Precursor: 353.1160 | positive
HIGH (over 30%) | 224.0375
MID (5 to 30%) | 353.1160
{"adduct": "[M+H]+", "candidate_formulas": "C9H15ClF2N10O (+0.1 ppm), C16H20N2O5S (-1.6 ppm), C16H26ClFOS2 (-3.0 ppm); 52 CHNOPSFCl formulas within 5 ppm", "formula": "C16H20N2O5S", "smiles": "CS(=O)(=O)N1CCc2cc(C(=O)N3CCCC(C(=O)O)C3)ccc21", "instrument": "Orbitrap ID-X", "collision_energy": "NCE 20%"}
